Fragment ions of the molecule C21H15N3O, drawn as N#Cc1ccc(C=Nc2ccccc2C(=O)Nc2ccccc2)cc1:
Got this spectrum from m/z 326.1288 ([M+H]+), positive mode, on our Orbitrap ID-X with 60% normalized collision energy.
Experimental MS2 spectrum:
**large, above 30% of base peak** 77.0381; 95.0487; 105.0330; 178.0649; 205.0760; 233.0709
**medium, 5-30%** 130.0284; 169.0640
